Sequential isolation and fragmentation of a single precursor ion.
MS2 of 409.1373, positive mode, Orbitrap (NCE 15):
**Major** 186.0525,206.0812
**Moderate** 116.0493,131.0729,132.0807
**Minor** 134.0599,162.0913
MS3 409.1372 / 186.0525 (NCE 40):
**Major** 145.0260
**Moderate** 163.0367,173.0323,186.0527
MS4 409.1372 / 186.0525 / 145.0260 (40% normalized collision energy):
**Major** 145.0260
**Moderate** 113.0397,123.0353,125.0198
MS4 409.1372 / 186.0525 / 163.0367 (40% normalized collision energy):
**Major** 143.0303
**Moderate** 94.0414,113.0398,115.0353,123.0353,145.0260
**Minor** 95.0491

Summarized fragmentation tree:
C20H20F3N2O4+, minus C11H13NO4 gives C9H7F3N+, minus C2H3N gives C7H4F3+
Adduct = [M+H]+
Formula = C20H19F3N2O4
Smiles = CON=C(C(=O)OC)c1ccccc1CON=C(C)c1cccc(C(F)(F)F)c1
Name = Trifloxystrobin
